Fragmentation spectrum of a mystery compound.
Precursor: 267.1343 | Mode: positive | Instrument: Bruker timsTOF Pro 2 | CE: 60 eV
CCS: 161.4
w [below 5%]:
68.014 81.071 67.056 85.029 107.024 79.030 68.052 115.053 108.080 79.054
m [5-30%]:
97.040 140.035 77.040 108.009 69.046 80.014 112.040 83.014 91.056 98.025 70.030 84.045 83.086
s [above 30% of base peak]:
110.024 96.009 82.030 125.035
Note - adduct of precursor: [M+H]+. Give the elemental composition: C13H18N2O4. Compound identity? methyl 5-[(4-cyclopropylbutanamido)methyl]-1,3-oxazole-4-carboxylate. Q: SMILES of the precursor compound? COC(=O)c1ncoc1CNC(=O)CCCC1CC1.
